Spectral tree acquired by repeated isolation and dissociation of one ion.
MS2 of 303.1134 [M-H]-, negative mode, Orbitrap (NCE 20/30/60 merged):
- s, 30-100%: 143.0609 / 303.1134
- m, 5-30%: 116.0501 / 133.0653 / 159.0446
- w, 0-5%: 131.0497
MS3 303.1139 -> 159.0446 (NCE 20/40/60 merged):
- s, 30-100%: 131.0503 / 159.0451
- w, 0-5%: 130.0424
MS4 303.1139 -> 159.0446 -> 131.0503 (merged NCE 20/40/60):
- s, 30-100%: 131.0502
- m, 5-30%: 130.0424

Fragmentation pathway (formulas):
C19H15N2O2- -(C9H8N2)-> C10H7O2- -(CO)-> C9H7O-
What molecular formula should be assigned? C19H16N2O2. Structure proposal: O=C(Nc1cnc2ccccc2c1)C1CCOc2ccccc21.
